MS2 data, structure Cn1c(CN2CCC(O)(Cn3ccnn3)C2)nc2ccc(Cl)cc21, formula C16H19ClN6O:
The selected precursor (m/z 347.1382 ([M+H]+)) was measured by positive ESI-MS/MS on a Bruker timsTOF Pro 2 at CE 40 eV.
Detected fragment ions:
82.065 = 87 "C5H8N+"
84.045 = 34 "C4H6NO+"
85.052 = 29
94.066 = 22 "C6H8N+"
95.073 = 22 "C6H9N+"
96.081 = 231 "C6H10N+"
98.060 = 53 "C5H8NO+"
112.076 = 172 "C6H10NO+"
113.084 = 61 "C4H9N4+"
153.103 = 52
163.098 = 58 "C8H11N4+"
167.038 = 64 "C8H8ClN2+"
179.038 = 1000 "C9H8ClN2+"
181.109 = 491 "C8H13N4O+"
Ion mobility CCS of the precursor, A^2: 176.2
